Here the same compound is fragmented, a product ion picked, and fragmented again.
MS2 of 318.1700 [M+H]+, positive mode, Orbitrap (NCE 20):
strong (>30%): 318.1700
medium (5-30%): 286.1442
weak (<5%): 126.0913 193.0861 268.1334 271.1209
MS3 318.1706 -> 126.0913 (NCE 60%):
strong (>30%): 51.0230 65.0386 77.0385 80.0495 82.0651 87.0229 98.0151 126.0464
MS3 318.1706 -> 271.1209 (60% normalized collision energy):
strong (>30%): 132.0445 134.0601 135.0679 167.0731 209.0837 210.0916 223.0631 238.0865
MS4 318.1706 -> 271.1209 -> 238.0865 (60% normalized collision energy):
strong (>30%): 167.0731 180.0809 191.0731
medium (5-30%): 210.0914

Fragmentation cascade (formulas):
C18H24NO4+ -(C11H12O3)-> C7H12NO+
C18H24NO4+ -(C2H7O)-> C16H17NO3+ -(CH5O)-> C15H12NO2+
formula	C18H23NO4
name	Galanthine
smiles	COc1cc2c(cc1OC)C1C(O)C(OC)C=C3CCN(C2)C31
reported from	Zephyranthes citrina, Zephyranthes carinata, Lycoris incarnata, Hippeastrum puniceum and others
